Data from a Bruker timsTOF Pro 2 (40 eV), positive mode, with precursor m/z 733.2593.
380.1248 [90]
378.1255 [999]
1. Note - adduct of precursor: [2M+Na]+
2. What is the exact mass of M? 355.1354
3. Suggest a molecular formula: C19H21N3O2S
